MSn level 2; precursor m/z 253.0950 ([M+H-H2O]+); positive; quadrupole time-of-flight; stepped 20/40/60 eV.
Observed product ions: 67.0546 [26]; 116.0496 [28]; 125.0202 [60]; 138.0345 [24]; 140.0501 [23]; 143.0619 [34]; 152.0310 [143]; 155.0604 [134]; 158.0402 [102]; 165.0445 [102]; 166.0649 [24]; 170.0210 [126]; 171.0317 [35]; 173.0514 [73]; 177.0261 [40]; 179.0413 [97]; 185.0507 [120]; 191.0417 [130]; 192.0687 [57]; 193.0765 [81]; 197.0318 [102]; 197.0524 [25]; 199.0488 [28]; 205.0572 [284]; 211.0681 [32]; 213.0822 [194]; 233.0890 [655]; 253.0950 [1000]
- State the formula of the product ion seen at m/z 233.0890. C13H11F2N2+
- What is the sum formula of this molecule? C13H13F3N2O
- Structural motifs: alcohol, aniline nitrogen, nitrile, benzene ring, trifluoromethyl
- Structure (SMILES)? N#Cc1cc(NC2CCCC2O)ccc1C(F)(F)F
- Compound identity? 5-[(2-hydroxycyclopentyl)amino]-2-(trifluoromethyl)benzonitrile
